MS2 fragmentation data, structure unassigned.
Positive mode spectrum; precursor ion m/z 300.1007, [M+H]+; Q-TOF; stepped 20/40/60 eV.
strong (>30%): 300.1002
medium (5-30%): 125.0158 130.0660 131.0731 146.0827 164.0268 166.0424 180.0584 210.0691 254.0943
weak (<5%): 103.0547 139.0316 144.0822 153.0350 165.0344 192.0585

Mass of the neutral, [M+H]+ basis: 300.1007 - 1.0073 = 299.0934 Da
Of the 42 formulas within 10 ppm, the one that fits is C14H18ClNO4 (+3.3 ppm, RDBE 6).
Product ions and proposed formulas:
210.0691 C11H13ClNO+, loss of C3H6O3
166.0424 C9H9ClN+, loss of C5H10O4
164.0268 C9H7ClN+, loss of C5H12O4
146.0827 C6H12NO3+, loss of C8H7ClO
131.0731 C9H9N+, loss of C5H10ClO4
130.0660 C9H8N+, loss of C5H11ClO4
125.0158 C7H6Cl+, loss of C7H13NO4; chlorobenzyl
Substructure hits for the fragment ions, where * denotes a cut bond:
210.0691 *CN1CCOC(c2cccc(Cl)c2)C1
125.0158 *C(*)c1cccc(Cl)c1
These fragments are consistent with 3-[2-(3-chlorophenyl)morpholin-4-yl]-2-hydroxy-2-methylpropanoic acid, C14H18ClNO4 (CC(O)(CN1CCOC(c2cccc(Cl)c2)C1)C(=O)O).
